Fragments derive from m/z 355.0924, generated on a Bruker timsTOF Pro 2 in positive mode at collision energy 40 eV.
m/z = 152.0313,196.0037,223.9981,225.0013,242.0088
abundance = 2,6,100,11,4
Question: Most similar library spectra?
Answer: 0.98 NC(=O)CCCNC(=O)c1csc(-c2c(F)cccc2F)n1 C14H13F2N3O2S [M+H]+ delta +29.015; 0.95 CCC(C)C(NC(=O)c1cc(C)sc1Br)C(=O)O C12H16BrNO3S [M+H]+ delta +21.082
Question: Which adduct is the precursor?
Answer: [M+H]+
Question: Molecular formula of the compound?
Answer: C16H16F2N2O3S
Question: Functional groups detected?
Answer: amide; alcohol; benzene ring; thiazole; aryl fluoride
Question: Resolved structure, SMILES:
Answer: O=C(NC1(CO)CCOCC1)c1csc(-c2c(F)cccc2F)n1
